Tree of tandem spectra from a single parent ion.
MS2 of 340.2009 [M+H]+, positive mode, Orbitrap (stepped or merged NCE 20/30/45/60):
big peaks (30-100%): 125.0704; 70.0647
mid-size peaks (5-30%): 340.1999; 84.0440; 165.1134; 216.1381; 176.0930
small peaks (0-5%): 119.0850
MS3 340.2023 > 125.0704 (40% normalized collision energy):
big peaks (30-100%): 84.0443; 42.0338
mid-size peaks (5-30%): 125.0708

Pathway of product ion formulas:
C20H26N3O2+ -(C14H17NO)-> C6H9N2O+
1. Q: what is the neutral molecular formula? C20H25N3O2
2. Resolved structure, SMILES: Cc1cccc(CCC(=O)N2CCC(Oc3cc(C)nc(C)n3)C2)c1
